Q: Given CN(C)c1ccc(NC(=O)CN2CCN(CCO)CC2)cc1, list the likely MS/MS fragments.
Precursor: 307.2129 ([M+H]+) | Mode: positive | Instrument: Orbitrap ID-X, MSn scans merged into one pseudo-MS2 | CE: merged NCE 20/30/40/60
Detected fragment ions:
143.117 1.00
307.213 0.67
70.065 0.35
100.075 0.30
98.084 0.21
42.034 0.08
45.033 0.06
56.049 0.05
58.065 0.04
149.107 0.03
128.094 0.03
97.076 0.02
